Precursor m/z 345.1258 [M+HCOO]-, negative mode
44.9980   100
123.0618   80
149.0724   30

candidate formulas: C17H17FN2O2 (+0.6 ppm), C18H21O2P (-1.1 ppm), C11H23Cl2FN4 (-2.6 ppm), C15H22FO3P (-4.9 ppm); 19 CHNOPSFCl formulas within 5 ppm
formula: C17H17FN2O2
rdbe: 10
smiles: CC(C(=O)Nc1cnc2c(c1)COCC2)c1cccc(F)c1
instrument: Orbitrap ID-X
collision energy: 60% (normalized)
